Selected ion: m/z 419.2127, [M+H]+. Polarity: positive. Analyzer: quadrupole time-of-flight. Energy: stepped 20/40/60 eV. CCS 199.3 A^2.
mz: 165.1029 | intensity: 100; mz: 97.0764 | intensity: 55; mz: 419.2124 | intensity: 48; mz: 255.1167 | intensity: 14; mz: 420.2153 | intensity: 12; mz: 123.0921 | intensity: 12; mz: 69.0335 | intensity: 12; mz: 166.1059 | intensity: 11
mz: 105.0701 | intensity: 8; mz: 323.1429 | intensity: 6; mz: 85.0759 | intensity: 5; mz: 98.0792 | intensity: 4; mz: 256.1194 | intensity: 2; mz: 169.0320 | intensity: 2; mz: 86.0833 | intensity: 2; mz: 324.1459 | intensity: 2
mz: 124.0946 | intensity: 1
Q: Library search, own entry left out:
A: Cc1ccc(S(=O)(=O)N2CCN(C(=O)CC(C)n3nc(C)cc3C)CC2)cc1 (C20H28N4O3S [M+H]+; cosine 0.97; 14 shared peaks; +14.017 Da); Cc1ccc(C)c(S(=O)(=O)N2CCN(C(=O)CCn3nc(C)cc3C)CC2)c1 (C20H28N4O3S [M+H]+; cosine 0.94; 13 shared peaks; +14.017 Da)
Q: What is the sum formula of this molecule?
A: C21H30N4O3S
Q: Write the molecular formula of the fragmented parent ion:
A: C21H31N4O3S+
Q: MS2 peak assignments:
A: 165.1029 C9H13N2O+; 123.0921 C7H11N2+; 105.0701 C8H9+; 97.0764 C5H9N2+; 69.0335 C4H5O+
Q: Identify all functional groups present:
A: amide; sulfonamide; benzene ring; piperazine; pyrazole
Q: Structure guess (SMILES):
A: Cc1cc(C)n(C(C)CC(=O)N2CCN(S(=O)(=O)c3ccc(C)c(C)c3)CC2)n1
